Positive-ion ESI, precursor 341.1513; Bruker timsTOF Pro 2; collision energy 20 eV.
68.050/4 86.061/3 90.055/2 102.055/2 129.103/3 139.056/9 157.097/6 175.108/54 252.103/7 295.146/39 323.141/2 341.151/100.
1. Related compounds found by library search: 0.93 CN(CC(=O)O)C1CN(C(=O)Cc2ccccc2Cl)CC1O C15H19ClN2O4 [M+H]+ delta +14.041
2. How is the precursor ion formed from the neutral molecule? [M+H]+
3. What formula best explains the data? C16H21FN2O5
4. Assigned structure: COc1ccc(CC(=O)N2CC(O)C(N(C)CC(=O)O)C2)cc1F
